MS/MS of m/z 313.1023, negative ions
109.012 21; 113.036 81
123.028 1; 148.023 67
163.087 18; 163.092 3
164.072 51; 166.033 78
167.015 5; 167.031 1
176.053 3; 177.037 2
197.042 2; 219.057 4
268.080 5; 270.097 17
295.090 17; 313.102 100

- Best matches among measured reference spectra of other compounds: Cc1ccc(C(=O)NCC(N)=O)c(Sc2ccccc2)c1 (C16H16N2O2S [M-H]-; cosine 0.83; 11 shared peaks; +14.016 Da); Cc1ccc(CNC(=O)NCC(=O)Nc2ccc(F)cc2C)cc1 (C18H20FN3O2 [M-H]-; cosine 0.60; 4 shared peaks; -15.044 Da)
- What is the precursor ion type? [M-H]-
- Formulas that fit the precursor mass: C17H18N2O2S (+2.2 ppm), C15H23O3PS (-3.1 ppm), C14H16F2N2O4 (+5.6 ppm), C12H24FO4PS (-6.7 ppm), C10H15FN8OS (+7.1 ppm); 53 CHNOPSFCl formulas within 10 ppm
- Formula: C17H18N2O2S
- Main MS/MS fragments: 166.033 C8H8NOS-; 148.023 C8H6NS-; 113.036 C4H5N2O2-
- Which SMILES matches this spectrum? Cc1ccc(C(=O)NC(C)C(N)=O)c(Sc2ccccc2)c1
- Instrument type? Bruker timsTOF Pro 2
- Which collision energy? 20 eV
- Collision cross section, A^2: 179.2
